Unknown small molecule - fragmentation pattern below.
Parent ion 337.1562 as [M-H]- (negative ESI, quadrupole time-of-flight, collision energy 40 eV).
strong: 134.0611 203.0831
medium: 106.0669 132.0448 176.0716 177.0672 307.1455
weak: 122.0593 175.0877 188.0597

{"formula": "C20H22N2O3", "smiles": "O=C(NC1CC(CO)(c2ccccc2)C1)c1cc(C2CC2)[nH]c(=O)c1"}
